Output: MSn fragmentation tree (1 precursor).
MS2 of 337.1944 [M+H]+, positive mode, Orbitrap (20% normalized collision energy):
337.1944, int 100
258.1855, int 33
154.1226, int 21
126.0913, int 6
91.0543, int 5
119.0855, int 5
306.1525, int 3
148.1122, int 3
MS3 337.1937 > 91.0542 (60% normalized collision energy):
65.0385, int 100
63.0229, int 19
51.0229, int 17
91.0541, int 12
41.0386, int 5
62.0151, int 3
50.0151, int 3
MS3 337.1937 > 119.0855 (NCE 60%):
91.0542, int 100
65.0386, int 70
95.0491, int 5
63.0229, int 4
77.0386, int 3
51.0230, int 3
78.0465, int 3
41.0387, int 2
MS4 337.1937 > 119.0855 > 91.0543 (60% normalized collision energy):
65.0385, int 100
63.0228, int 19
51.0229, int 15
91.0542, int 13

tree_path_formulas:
C18H29N2O2S+ -(C11H22N2O2S)-> C7H7+
C18H29N2O2S+ -(C9H18N2O2S)-> C9H11+ -(C2H4)-> C7H7+
{"formula": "C18H28N2O2S", "smiles": "CN=S1(=O)CCC2(CC1)CN(CC(C)c1ccccc1)CCO2"}
